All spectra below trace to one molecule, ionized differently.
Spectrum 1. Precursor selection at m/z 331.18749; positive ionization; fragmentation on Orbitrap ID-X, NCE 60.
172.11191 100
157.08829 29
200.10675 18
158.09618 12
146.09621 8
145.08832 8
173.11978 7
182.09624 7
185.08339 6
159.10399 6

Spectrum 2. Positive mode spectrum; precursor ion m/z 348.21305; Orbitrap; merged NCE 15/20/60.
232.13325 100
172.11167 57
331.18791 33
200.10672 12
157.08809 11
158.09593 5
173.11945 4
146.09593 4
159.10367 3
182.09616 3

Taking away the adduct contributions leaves 330.1802 from 331.18749 as [M+H]+; 330.1792 from 348.21305 as [M+NH4]+.
Identify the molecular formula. C16H22N6O2
Write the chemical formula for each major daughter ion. from the [M+H]+ precursor, 200.10675 C13H14NO+, 172.11191 C12H14N+, 158.09618 C11H12N+, 157.08829 C11H11N+, 146.09621 C10H12N+
SMILES: COC(=O)N1CCCC(Nc2nnn(C)n2)c2cc(C)cc(C)c21
